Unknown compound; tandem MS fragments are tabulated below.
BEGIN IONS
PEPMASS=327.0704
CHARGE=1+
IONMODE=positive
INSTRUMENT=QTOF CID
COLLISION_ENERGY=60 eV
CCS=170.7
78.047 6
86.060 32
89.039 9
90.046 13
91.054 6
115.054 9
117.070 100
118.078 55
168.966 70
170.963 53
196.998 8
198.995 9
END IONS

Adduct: [M+H]+
Formula: C14H19BrN2O2
Smiles: CC(C)(C(=O)NCCCC(N)=O)c1ccc(Br)cc1
Name: 4-[2-(4-bromophenyl)-2-methylpropanamido]butanamide
